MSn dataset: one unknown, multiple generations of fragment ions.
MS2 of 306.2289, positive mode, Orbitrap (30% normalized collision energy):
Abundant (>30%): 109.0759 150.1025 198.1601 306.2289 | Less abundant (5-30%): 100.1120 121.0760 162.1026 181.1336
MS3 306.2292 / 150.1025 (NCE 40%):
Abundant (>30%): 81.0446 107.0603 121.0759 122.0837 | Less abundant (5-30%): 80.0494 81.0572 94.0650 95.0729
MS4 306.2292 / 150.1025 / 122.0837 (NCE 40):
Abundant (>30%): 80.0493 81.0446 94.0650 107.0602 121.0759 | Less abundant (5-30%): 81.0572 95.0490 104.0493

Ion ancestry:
C16H28N5O+, minus C8H16N2O gives C8H12N3+, minus CH2N gives C7H10N2+
State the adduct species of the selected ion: [M+H]+
Give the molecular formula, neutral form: C16H27N5O
Translate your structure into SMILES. N1(CC(=O)N2CCCCCC2)CC(N)C(c2cncn2C)C1
